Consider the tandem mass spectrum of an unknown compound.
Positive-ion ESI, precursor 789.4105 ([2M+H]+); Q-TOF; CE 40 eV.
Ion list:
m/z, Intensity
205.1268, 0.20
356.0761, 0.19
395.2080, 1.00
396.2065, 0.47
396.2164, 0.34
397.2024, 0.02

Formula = C22H26N4O3
Smiles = Cc1cc2ncc(C(=O)NC(c3ccc4c(c3)OCCCO4)C(C)C)c(C)n2n1
